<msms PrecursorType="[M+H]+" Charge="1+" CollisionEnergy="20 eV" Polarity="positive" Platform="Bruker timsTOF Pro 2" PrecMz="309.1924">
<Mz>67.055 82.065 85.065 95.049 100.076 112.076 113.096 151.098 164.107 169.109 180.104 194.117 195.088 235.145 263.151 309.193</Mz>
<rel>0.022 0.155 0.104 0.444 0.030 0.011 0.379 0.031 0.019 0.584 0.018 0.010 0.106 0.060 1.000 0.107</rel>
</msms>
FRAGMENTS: 263.151 C13H19N4O2+; 169.109 C7H13N4O+; 95.049 C6H7O+
FORMULA: C15H24N4O3
GROUPS: amide, alcohol, pyrrolidine
SMILES: C1CCCC1(OCC)C(=O)N1CCC(O)(Cn2ccnn2)C1
